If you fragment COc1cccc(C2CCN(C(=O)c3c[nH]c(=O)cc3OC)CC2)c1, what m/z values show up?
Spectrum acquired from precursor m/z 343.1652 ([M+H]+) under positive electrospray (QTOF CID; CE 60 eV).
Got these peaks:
77.0394:76 84.0451:78 91.0548:212 92.9978:313 93.0214:93 94.0292:216 108.0452:257 109.0295:134 120.0088:112 121.0654:285 122.0245:133 124.0403:164 125.0243:360 136.0402:277 137.0241:69 145.0656:113 146.0724:80 152.0347:999 154.0507:267 160.0874:80
